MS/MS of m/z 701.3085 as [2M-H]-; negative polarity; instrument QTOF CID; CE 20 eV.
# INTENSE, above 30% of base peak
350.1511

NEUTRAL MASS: 351.1583
FORMULA: C20H21N3O3
PRECURSOR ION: C40H41N6O6-
